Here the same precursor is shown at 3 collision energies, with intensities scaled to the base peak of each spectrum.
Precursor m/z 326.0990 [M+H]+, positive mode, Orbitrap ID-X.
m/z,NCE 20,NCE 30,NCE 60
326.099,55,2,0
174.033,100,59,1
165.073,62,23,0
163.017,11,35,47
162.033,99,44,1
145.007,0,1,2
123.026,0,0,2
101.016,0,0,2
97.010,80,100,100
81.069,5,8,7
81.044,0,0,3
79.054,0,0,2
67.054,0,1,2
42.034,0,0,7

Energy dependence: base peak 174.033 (C5H8N3O2S+) at low CE -> 97.010 (C5H5S+) at high CE.
- Annotate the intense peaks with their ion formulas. 174.033 C5H8N3O2S+; 165.073 C10H13S+; 162.033 C4H8N3O2S+; 97.010 C5H5S+
- So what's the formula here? C14H19N3O2S2
- Report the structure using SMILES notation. Cn1cnc(S(=O)(=O)NCC2(c3cccs3)CCCC2)c1
